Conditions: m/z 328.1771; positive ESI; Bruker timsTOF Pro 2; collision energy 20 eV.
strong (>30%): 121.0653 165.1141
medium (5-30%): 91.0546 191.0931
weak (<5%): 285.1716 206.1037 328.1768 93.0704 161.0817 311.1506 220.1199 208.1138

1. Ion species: [M+H]+
2. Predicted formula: C17H21N5O2
3. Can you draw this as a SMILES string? COc1ccccc1CNC(=O)N1CCN(c2ncccn2)CC1
